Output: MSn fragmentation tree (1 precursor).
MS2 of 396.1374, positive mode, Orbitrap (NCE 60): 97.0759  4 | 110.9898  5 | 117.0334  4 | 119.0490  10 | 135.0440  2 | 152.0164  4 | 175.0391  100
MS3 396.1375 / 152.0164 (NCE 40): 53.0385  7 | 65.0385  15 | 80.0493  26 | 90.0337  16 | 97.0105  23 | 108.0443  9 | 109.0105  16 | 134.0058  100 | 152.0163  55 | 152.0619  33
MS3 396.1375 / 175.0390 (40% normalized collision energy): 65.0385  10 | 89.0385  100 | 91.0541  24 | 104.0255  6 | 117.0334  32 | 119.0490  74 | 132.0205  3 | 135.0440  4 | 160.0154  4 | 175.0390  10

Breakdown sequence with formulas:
C21H22N3O3S+, minus C14H16N2O2 gives C7H6NOS+
C21H22N3O3S+, minus C11H15N3S gives C10H7O3+
1. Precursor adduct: [M+H]+
2. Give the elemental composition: C21H21N3O3S
3. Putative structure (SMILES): COc1cccc2cc(C(=O)NCC(c3ccsc3)n3nc(C)cc3C)oc12
